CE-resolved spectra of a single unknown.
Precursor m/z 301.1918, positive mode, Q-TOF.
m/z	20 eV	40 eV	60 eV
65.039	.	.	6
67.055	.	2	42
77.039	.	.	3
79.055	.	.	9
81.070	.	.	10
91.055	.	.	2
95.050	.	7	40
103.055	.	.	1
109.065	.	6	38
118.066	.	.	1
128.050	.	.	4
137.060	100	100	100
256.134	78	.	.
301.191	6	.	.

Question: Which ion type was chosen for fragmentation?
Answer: [M+H]+
Question: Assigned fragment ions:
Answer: 256.134 C16H18NO2+, 137.060 C8H9O2+, 109.065 C7H9O+, 95.050 C6H7O+, 67.055 C5H7+
Question: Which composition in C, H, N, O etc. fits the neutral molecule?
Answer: C18H24N2O2
Question: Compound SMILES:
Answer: Cc1oc(C)c(C(=O)NCC(c2ccccc2)N(C)C)c1C
Question: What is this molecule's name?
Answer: N-[2-(dimethylamino)-2-phenylethyl]-2,4,5-trimethylfuran-3-carboxamide
